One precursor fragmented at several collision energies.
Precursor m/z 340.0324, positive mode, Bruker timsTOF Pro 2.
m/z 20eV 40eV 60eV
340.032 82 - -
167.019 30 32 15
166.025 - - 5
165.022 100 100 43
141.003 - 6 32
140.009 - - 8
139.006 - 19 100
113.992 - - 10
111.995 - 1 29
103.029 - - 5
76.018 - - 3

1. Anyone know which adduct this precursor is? [M+H]+
2. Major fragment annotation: 165.022 C8H6ClN2+
3. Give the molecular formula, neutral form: C14H11ClFN3O2S
4. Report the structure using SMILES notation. O=S(=O)(NCc1cn2cc(Cl)ccc2n1)c1ccc(F)cc1
